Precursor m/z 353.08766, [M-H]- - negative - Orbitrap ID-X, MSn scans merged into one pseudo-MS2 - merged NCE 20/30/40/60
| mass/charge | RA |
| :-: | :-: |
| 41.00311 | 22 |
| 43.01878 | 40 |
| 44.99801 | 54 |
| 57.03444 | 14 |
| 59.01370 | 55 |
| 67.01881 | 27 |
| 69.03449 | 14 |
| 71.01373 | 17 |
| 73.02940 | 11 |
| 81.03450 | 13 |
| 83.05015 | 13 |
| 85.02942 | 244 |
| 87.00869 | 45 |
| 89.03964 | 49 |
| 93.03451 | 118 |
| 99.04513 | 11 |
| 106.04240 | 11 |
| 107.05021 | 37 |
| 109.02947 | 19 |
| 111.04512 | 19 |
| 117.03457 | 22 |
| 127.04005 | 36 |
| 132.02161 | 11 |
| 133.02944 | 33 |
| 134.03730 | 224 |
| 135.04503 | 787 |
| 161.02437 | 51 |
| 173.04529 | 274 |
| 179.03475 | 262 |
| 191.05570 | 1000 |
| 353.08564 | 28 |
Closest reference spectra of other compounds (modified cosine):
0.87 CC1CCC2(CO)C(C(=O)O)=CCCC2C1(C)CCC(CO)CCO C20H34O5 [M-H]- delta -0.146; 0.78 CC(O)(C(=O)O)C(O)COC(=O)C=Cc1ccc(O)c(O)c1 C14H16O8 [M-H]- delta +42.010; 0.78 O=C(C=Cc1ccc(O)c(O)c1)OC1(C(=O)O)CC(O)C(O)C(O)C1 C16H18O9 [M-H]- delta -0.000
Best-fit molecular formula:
C16H18O9
Determine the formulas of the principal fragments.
191.05570 C7H11O6-; 179.03475 C9H7O4-; 173.04529 C7H9O5-; 135.04503 C8H7O2-; 134.03730 C8H6O2-; 93.03451 C6H5O-; 85.02942 C4H5O2-; 59.01370 C2H3O2-
Assigned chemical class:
Alcohols and polyols
Classification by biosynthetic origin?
Shikimates and Phenylpropanoids; Phenylpropanoids (C6-C3)
Deduced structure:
O=C(C=Cc1ccc(O)c(O)c1)OC1CC(O)(C(=O)O)CC(O)C1O
Natural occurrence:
Malus pumila, Malus domestica, Hypericum perforatum and 419 more
